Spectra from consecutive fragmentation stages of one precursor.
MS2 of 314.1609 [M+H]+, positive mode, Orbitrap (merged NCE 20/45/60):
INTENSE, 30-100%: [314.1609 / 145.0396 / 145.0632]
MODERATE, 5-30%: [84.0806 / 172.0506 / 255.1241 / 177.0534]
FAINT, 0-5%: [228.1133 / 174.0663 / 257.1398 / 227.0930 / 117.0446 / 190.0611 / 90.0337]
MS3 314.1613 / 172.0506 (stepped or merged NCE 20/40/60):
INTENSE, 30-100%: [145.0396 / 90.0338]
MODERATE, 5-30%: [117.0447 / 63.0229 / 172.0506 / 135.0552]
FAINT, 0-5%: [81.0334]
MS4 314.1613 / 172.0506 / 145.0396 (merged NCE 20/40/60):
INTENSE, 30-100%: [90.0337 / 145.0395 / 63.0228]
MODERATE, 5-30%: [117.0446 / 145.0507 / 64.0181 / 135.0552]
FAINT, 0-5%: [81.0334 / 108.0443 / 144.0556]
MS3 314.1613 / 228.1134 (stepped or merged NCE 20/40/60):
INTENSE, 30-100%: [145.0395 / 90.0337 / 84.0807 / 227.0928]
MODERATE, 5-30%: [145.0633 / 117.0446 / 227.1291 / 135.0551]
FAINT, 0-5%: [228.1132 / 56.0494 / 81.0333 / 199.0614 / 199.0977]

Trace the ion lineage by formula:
C16H20N5O2+, minus C7H14N2O gives C9H6N3O+, minus CHN gives C8H5N2O+
C16H20N5O2+, minus C3H6N2O gives C13H14N3O+
FORMULA	C16H19N5O2
SMILES	CNC(=O)C1CCCCN1C(=O)c1ccc(-n2cnnc2)cc1
